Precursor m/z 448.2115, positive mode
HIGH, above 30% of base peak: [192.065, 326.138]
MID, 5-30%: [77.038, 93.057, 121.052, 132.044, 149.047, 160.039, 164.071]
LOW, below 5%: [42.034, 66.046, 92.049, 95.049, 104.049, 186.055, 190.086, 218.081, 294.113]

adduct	[M+H]+
neutral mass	447.2046
formula	C27H29NO5
fragments	326.138 C19H20NO4+, 192.065 C10H10NO3+, 164.071 C9H10NO2+, 160.039 C9H6NO2+, 149.047 C8H7NO2+, 132.044 C8H6NO+, 121.052 C7H7NO+, 93.057 C6H7N+
smiles	CCOc1ccc(C2C(C(=O)OC)=C(C)NC3=C2C(=O)CC(c2ccc(OC)cc2)C3)cc1
instrument	Orbitrap ID-X, MSn scans merged into one pseudo-MS2
collision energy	stepped or merged NCE 15/20/40/60
